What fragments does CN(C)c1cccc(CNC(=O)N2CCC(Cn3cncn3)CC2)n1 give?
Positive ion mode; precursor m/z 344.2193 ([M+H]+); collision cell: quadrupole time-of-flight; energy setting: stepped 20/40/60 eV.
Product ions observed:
SMALL [below 5%] at m/z 120.069 [C7H8N2+].
MEDIUM [5-30%] at m/z 344.220 [C17H26N7O+]; 106.066 [C7H8N+]; 94.066 [C6H8N+].
LARGE [above 30% of base peak] at m/z 178.099 [C9H12N3O+]; 135.092 [C8H11N2+].
Ion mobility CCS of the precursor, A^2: 174.0
